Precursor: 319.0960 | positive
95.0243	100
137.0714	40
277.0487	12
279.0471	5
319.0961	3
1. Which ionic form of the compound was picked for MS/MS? [M+H]+
2. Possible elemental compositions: C15H15ClN4O2 (+1.2 ppm), C12H16ClFN4O3 (-2.4 ppm), C8H17F3N6S2 (-6.6 ppm), C8H11F5N6O2 (+7.4 ppm); 76 CHNOPSFCl formulas within 10 ppm
3. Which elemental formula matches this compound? C15H15ClN4O2
4. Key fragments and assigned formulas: 277.0487 C12H10ClN4O2+
5. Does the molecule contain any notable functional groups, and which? methoxy; benzene ring; pyrazole; aryl chloride
6. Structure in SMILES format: COc1c(Cl)cccc1-c1noc(-c2ccnn2C(C)C)n1
7. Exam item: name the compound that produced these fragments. 3-(3-chloro-2-methoxyphenyl)-5-[1-(propan-2-yl)-1H-pyrazol-5-yl]-1,2,4-oxadiazole
8. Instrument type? Bruker timsTOF Pro 2
9. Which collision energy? 20 eV
10. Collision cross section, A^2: 176.4
